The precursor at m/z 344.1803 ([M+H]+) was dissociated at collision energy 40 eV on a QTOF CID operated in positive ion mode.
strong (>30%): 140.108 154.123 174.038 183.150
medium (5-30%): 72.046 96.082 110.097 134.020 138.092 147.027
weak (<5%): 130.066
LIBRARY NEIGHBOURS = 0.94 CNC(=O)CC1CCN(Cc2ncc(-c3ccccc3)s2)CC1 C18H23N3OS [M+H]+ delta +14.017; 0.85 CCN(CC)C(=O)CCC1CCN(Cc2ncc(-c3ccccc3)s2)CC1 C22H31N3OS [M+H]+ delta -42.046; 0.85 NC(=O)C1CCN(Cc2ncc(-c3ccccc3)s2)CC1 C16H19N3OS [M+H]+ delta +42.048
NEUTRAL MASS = 343.1718
FORMULA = C19H25N3OS
FRAGMENTS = 183.150 C10H19N2O+; 174.038 C10H8NS+; 140.108 C8H14NO+
SMILES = CN(C)C(=O)CC1CCN(Cc2ncc(-c3ccccc3)s2)CC1
